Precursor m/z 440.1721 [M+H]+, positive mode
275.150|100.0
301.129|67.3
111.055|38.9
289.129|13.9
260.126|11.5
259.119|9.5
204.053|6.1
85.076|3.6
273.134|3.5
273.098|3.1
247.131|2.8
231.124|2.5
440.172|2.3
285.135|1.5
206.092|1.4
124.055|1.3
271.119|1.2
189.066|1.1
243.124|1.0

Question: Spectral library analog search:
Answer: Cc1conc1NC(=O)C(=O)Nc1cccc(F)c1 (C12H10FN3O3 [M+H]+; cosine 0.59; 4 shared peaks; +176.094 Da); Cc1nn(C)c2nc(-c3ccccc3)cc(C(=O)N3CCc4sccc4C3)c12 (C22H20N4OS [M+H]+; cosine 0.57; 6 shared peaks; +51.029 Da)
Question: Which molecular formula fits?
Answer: C22H22FN5O4
Question: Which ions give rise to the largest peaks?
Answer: 301.129 C15H17N4O3+, 289.129 C14H17N4O3+, 275.150 C14H19N4O2+, 273.134 C14H17N4O2+, 259.119 C13H15N4O2+
Question: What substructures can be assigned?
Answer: amide; methoxy; benzene ring; pyrimidine; aryl fluoride
Question: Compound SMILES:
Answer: CCCc1nc2c3cc(OC)c(OC)cc3n(CC(=O)Nc3ccc(F)cc3)c(=O)n2n1
Question: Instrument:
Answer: Orbitrap ID-X
Question: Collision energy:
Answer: NCE 45%
